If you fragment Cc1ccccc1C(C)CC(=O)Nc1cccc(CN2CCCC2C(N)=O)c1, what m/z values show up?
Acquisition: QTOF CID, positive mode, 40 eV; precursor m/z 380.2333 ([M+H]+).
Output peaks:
m [5-30%]: m/z 173.0970
s [>30%]: m/z 105.0702, 106.0662, 120.0812, 131.0861, 148.0763, 174.0923, 224.1078, 224.1443, 266.1543, 335.2122
